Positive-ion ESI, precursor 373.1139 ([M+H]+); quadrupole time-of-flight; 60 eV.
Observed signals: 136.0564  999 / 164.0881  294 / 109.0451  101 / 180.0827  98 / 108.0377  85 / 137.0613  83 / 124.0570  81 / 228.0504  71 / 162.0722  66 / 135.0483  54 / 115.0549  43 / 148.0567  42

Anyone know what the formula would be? C18H17FN4O2S. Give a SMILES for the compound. O=S1(=O)CCCN1c1ccc(CNc2ncnc3ccccc23)cc1F.
